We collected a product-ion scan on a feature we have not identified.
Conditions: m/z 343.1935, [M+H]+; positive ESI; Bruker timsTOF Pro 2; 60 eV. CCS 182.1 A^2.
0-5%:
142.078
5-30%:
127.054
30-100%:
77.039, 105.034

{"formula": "C19H23FN4O", "name": "N-[(1-benzoylpiperidin-4-yl)methyl]-6-ethyl-5-fluoropyrimidin-4-amine", "smiles": "CCc1ncnc(NCC2CCN(C(=O)c3ccccc3)CC2)c1F"}
